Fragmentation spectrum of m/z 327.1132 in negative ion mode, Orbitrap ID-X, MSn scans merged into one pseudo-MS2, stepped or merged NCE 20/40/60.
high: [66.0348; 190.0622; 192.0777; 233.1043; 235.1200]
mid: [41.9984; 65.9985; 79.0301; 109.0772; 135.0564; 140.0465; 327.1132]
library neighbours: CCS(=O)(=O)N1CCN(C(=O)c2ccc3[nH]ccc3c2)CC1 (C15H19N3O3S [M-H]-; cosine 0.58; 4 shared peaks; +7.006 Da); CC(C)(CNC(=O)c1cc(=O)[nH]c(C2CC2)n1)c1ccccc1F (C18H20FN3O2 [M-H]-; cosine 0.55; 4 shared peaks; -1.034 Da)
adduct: [M-H]-
formula: C13H20N4O4S
diagnostic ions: 41.9984 = cyanate
groups: sulfonamide; pyrrolidine; pyrimidine
smiles: C(C)S(=O)(=O)N1CC2CN(c3cc(=O)n(C)c(=O)[nH]3)CC2C1
